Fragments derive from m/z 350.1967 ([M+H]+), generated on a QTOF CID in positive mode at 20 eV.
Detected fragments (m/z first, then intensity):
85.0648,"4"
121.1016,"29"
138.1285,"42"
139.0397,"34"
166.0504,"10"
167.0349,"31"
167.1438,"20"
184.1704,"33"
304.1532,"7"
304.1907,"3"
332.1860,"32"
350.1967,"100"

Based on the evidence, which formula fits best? C19H27NO5
Can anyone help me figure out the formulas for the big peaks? 332.1860 C19H26NO4+, 184.1704 C11H22NO+, 167.1438 C11H19O+, 167.0349 C8H7O4+, 166.0504 C8H8NO3+, 139.0397 C7H7O3+, 138.1285 C9H16N+, 121.1016 C9H13+
Neutral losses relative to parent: H2O (water) to 332.1860
Connectivity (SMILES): Cc1coc(CC(=O)O)c1C(=O)NC1CC(OCC)C12CCCCC2
Identified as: 2-[3-({3-ethoxyspiro[3.5]nonan-1-yl}carbamoyl)-4-methylfuran-2-yl]acetic acid
